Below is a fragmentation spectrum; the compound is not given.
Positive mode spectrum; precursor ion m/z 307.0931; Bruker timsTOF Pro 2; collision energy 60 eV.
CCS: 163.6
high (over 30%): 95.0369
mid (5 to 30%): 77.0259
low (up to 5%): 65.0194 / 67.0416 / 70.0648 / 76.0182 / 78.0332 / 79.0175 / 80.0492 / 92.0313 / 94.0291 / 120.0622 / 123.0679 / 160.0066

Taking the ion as [M+H]+, the neutral mass is 307.0931 - 1.0073 = 306.0858 Da.
63 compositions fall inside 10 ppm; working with C12H16F2N2O3S (+2.8 ppm; RDBE 5).
Fragment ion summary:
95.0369 C5H5NO+, loss of C7H12F2NO2S
78.0332 C5H4N+, loss of C7H13F2NO3S
77.0259 C5H3N+, loss of C7H14F2NO3S
76.0182 C5H2N+, loss of C7H15F2NO3S
70.0648 C4H8N+, loss of C8H9F2NO3S
The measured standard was N-cyclopropyl-N-(2,2-difluoroethyl)-6-ethoxypyridine-3-sulfonamide (C12H16F2N2O3S), SMILES FC(F)CN(C1CC1)S(=O)(=O)c1ccc(OCC)nc1.
